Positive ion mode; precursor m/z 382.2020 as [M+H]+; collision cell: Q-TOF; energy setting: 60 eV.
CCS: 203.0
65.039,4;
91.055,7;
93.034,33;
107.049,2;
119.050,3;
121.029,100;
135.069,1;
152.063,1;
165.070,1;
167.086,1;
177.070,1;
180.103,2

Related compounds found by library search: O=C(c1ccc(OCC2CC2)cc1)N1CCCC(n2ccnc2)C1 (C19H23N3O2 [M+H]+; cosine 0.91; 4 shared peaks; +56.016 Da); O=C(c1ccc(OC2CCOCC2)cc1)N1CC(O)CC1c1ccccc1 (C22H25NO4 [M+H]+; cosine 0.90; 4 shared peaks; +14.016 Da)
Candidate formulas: C23H27NO4 (+1.9 ppm), C13H25F2N7O4 (+2.9 ppm), C20H31NO4S (-7.0 ppm), C18H25F2N5O2 (-7.6 ppm); 55 CHNOPSFCl formulas within 10 ppm
MolecularFormula: C23H27NO4
Sum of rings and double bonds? 11
Resolved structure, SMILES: C1CN(C(=O)c2ccc(OC3CCCCC3)cc2)CC(c2cccc(O)c2)O1
